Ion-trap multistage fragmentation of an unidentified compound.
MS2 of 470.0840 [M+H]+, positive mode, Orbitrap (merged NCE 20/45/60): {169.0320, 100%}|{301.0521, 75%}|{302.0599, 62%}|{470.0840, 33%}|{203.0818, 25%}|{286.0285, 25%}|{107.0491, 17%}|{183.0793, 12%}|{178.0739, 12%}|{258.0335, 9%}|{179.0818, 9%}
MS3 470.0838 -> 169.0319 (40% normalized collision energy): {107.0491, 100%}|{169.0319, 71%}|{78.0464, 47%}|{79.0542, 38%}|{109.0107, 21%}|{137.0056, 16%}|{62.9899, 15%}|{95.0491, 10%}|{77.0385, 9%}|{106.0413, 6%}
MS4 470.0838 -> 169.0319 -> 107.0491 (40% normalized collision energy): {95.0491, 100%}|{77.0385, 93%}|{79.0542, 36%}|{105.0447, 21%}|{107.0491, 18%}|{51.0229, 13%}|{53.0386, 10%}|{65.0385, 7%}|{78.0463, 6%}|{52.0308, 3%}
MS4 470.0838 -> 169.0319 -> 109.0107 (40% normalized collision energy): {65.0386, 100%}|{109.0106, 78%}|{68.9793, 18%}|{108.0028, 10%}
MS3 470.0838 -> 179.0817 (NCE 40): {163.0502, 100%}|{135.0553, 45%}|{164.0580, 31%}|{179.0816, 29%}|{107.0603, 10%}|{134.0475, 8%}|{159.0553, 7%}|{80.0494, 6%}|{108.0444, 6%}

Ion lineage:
C22H20N3O5S2+ -(C14H11N3O3S)-> C8H9O2S+ -(CH2OS)-> C7H7O+
C22H20N3O5S2+ -(C14H11N3O3S)-> C8H9O2S+ -(C2H4O2)-> C6H5S+
C22H20N3O5S2+ -(C13H9NO3S2)-> C9H11N2O2+
1. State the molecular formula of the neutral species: C22H19N3O5S2
2. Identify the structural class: Organoheterocyclic compounds / Benzimidazoles
3. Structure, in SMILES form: COc1cc2ncn(-c3cc(OCc4ccccc4S(C)(=O)=O)c(C#N)s3)c2cc1OC
